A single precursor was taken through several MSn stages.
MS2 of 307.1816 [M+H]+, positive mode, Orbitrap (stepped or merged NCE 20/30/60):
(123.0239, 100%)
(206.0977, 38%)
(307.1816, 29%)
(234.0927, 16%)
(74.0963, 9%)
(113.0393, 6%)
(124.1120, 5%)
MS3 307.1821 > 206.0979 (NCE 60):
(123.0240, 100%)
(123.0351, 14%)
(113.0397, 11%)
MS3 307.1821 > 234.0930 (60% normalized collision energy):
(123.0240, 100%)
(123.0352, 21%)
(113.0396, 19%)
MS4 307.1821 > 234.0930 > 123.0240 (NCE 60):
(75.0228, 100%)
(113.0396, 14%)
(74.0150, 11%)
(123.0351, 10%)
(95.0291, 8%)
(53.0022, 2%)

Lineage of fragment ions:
C17H24FN2O2+ -(C5H11NO)-> C12H13FNO+
C17H24FN2O2+ -(C4H11N)-> C13H13FNO2+ -(C6H9NO)-> C7H4FO+
FORMULA	C17H23FN2O2
SMILES	c1cccc(F)c1C(=O)N1CCC(C(=O)NCCCC)CC1
